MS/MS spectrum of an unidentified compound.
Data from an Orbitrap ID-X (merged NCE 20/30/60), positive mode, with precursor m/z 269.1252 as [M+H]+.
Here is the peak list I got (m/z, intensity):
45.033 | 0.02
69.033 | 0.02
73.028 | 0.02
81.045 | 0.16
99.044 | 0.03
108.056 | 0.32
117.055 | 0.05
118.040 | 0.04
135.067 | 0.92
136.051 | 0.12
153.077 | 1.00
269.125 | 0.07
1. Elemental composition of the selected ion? C11H17N4O4+
2. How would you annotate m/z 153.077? C6H9N4O+
3. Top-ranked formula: C11H16N4O4
4. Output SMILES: OCC1OC(n2cnc3c2NC=NCC3O)CC1O
5. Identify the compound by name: pentostatin
